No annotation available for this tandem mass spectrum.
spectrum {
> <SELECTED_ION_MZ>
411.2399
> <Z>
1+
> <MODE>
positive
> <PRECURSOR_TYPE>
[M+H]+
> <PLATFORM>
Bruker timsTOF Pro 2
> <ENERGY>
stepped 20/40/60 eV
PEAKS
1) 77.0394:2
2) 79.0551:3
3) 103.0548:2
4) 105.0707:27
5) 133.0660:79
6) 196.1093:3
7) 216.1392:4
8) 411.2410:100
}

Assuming [M+H]+, what neutral mass results? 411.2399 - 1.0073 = 410.2326 Da.
formula_candidates=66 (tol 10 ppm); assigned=C23H30N4O3; error=+2.0 ppm; rdbe=11
Fragment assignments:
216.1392 C14H18NO+, loss of C9H13N3O2
196.1093 C9H14N3O2+, loss of C14H17NO
133.0660 C9H9O+, loss of C14H22N4O2
105.0707 C8H9+, loss of C15H22N4O3
Matched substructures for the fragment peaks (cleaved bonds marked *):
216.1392 *C1CCCN(C(=O)c2cccc(C)c2C)C1
196.1093 *n1ncc(N2CCC(O)CC2)cc1=O
133.0660 *C(=O)c1cccc(C)c1C
105.0707 *c1cccc(C)c1C
Pretty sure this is 2-[1-(2,3-dimethylbenzoyl)piperidin-3-yl]-5-(4-hydroxypiperidin-1-yl)-2,3-dihydropyridazin-3-one, C23H30N4O3, SMILES Cc1cccc(C(=O)N2CCCC(n3ncc(N4CCC(O)CC4)cc3=O)C2)c1C.
